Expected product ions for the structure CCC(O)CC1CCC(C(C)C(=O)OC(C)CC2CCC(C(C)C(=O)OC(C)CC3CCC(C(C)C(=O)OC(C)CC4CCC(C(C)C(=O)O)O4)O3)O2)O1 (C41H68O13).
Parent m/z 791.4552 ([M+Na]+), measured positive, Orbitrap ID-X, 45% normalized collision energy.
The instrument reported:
strong (>30%): 423.237 [C23H35O7+] 391.210 [C22H31O6+] 239.126 [C11H20NaO4+] 225.110 [C10H18NaO4+] 207.100 [C10H16NaO3+]
medium (5-30%): 409.221 [C20H34NaO7+] 405.226 [C21H34NaO6+] 221.115 [C11H18NaO3+]
